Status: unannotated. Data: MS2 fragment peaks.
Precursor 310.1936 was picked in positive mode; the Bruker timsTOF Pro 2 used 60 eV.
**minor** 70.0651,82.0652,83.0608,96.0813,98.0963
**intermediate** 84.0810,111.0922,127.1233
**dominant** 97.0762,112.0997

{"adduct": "[M+H]+", "formula": "C16H24FN3O2", "groups": "amide; tertiary amine; benzene ring; piperazine; aryl fluoride", "smiles": "CC1CN(C)CCN1CC(=O)NCCOc1cccc(F)c1"}
